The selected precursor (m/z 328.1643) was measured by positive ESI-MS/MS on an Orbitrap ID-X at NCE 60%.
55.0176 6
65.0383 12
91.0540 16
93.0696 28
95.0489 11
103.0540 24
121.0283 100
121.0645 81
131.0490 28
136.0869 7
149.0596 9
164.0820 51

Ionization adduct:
[M+H]+
Write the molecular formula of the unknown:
C18H21N3O3
Give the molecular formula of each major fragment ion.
164.0820 C8H10N3O+; 131.0490 C9H7O+; 121.0645 C8H9O+; 121.0283 C7H5O2+; 93.0696 C7H9+
Give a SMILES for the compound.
CCOc1ccccc1C(=O)N1CCN(C)c2nc(OC)ccc21
